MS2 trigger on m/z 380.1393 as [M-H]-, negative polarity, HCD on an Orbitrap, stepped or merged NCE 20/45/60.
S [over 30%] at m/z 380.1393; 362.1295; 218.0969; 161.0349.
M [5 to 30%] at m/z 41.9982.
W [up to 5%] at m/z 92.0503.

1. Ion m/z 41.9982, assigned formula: CNO-
2. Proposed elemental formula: C24H19N3O2
3. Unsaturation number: 17
4. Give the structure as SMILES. Cc1ccc(-c2cc(C(=O)Nc3ccccc3C(N)=O)c3ccccc3n2)cc1
